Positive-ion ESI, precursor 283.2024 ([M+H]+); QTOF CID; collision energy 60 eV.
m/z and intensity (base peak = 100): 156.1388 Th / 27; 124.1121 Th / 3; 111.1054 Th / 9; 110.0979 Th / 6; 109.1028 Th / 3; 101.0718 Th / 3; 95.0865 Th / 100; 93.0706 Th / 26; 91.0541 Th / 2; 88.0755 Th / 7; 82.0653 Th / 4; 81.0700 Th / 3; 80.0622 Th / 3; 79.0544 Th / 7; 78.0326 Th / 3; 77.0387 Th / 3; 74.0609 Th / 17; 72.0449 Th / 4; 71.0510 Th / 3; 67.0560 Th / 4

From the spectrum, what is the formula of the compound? C15H26N2O3
Main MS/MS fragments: 156.1388 C9H18NO+; 95.0865 C7H11+; 93.0706 C7H9+
Inferred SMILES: C1CCCC12COCCN(C(=O)CNC(=O)CCC)C2
Name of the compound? N-(2-{7-oxa-10-azaspiro[4.6]undecan-10-yl}-2-oxoethyl)butanamide
